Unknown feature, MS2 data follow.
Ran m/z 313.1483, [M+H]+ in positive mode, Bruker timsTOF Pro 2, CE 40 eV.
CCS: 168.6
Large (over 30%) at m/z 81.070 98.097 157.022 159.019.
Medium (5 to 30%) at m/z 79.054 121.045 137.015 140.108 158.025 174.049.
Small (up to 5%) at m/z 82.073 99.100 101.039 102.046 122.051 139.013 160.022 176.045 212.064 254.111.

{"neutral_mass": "312.1405", "precursor_ion": "C16H23ClFN2O+", "fragments": "157.022 C8H7ClF+, 140.108 C8H14NO+, 98.097 C6H12N+, 81.070 C6H9+, 79.054 C6H7+", "formula": "C16H22ClFN2O", "rdbe": "6", "groups": "amide; secondary amine; benzene ring; aryl fluoride; aryl chloride", "smiles": "CC(=O)NC1CCC(NCCc2c(F)cccc2Cl)CC1"}
